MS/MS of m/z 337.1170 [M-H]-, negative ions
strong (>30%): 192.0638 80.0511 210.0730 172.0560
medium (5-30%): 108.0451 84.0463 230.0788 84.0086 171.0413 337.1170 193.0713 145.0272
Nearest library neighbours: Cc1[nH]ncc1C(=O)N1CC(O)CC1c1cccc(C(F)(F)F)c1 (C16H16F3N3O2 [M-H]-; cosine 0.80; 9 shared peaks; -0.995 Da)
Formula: C17H17F3N2O2
Interpreted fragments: 108.0451 C6H6NO-; 84.0463 C4H6NO-; 80.0511 C5H6N-
Structure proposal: Cc1[nH]ccc1C(=O)N1CC(O)CC1c1cccc(C(F)(F)F)c1
Which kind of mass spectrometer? Bruker timsTOF Pro 2
Collision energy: 40 eV
Collision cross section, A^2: 180.0
